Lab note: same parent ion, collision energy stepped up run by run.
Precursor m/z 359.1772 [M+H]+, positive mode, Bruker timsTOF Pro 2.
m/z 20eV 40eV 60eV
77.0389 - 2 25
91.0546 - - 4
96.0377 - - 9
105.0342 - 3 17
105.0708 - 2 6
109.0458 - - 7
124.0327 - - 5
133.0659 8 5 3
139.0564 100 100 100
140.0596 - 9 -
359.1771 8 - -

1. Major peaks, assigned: 139.0564 C8H8FO+, 77.0389 C6H5+
2. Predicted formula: C20H23FN2O3
3. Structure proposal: COc1ccc(CN(C)CC(=O)NC2CCOc3ccccc32)cc1F
